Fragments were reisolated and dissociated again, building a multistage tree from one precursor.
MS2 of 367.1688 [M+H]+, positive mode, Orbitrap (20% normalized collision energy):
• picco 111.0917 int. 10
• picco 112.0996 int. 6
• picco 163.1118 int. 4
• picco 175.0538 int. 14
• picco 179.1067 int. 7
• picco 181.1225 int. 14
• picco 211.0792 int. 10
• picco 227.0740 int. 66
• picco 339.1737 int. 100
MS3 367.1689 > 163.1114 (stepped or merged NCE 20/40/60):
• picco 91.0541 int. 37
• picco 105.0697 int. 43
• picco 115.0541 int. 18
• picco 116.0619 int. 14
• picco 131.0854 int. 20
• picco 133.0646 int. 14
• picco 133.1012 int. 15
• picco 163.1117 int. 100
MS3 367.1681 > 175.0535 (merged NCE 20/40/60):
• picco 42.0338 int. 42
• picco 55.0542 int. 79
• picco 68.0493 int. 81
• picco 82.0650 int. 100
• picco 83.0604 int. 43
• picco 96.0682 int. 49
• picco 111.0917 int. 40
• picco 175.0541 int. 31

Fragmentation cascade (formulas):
C18H27N2O4S+ -(C7H12N2O3S)-> C11H15O+
C18H27N2O4S+ -(C12H16O2)-> C6H11N2O2S+
{"formula": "C18H26N2O4S", "smiles": "CC(C)c1cc(S(=O)(=O)N2CCN(C3CC3)C(=O)C2)c(C)cc1OC"}
